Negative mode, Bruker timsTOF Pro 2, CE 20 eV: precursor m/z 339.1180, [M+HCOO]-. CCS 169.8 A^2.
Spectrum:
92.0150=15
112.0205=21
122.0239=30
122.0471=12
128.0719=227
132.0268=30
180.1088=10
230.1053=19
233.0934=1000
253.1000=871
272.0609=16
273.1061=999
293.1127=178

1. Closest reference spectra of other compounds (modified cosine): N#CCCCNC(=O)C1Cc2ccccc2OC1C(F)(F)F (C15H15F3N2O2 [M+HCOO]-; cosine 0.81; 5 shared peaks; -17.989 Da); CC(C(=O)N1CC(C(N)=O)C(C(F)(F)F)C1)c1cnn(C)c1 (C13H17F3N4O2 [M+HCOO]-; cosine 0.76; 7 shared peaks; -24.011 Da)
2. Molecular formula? C12H17F3N2O3
3. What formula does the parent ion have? C13H18F3N2O5-
4. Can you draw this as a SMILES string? C(=O)(N1CC(C(N)=O)C(C(F)(F)F)C1)C1(OC)CCC1
